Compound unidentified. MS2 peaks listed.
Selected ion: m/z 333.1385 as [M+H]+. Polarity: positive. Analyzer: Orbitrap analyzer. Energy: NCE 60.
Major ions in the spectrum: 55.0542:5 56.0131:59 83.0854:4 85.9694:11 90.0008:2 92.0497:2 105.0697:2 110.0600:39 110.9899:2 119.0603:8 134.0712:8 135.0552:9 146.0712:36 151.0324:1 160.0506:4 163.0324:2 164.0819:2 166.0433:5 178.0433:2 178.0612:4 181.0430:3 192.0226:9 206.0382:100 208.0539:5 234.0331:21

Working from [M+H]+: M = 333.1385 - 1.0073 = 332.1312 Da.
A 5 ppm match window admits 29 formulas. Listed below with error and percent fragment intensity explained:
C10H19F3N4O5 +1.4 ppm, 61%
C16H20N4O2S +1.6 ppm, 100%
C13H21FN4O3S -1.9 ppm, 61%
C15H22ClFN2O3 +2.8 ppm, 79%
C13H18F2N4O4 +4.9 ppm, 86%
The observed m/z 85.9694 matches C2NOS+, which is contained in C16H20N4O2S and absent from C13H18F2N4O4.
Fragment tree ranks C16H20N4O2S first (+1.6 ppm, RDBE 9).
Given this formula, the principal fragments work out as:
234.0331 C10H8N3O2S+, loss of C6H13N
208.0539 C9H10N3OS+, loss of C7H11NO
206.0382 C9H8N3OS+, loss of C7H13NO
192.0226 C8H6N3OS+, loss of C8H15NO
134.0712 C7H8N3+, loss of C9H13NO2S
110.0600 C6H8NO+, loss of C10H13N3OS
85.9694 C2NOS+, loss of C14H21N3O
56.0131 C2H2NO+, loss of C14H19N3OS
55.0542 C4H7+, loss of C12H14N4O2S
Substructure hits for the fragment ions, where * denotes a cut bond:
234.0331 *C(=O)CSc1nc(=O)n2cccc(C)c2n1
208.0539 *CSc1nc(=O)n2cccc(C)c2n1
206.0382 *CSc1nc(=O)n2cccc(C)c2n1
192.0226 *Sc1nc(=O)n2cccc(C)c2n1
Correct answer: Cc1cccn2c(=O)nc(SCC(=O)NC3CCCCC3)nc12 with formula C16H20N4O2S
